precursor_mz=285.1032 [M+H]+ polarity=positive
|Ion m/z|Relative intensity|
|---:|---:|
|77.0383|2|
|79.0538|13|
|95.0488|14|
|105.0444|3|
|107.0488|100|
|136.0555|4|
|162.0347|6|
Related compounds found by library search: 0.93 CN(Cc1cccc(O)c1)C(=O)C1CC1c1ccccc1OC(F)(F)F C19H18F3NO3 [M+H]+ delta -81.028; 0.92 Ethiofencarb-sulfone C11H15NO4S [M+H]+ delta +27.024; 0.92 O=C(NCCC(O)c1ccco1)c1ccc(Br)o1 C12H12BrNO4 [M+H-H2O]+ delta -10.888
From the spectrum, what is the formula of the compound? C16H13FN2O2
Fingerprint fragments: 77.0383 = phenyl
Assigned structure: O=C(NCc1cccc(O)c1)c1cc2cc(F)ccc2[nH]1
Which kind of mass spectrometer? Orbitrap ID-X
CE: NCE 60%
